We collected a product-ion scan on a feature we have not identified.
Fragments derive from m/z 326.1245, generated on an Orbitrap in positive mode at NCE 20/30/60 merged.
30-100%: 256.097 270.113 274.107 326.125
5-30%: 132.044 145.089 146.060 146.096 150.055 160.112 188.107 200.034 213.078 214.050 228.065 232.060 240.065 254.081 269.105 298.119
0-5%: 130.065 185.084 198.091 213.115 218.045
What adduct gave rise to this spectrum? [M+H]+
Molecular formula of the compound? C16H15N5O3
Any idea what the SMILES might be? CC1n2c(=O)c(C(=O)c3nn[nH]n3)c(O)c3cccc(c32)C1(C)C
What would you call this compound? 6-hydroxy-1,1,2-trimethyl-5-(1H-tetraazol-5-ylcarbonyl)-1,2-dihydro-4H-pyrrolo[3,2,1-ij]quinolin-4-one
